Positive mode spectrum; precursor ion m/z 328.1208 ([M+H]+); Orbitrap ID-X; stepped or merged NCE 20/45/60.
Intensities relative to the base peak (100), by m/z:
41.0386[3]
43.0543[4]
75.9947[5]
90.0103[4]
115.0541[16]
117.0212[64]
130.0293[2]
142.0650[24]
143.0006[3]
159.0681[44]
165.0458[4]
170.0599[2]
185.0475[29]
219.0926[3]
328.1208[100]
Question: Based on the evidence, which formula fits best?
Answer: C18H18ClN3O
Question: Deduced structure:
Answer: CCCc1nn(C)c(C(=O)Nc2ccc3ccccc3c2)c1Cl
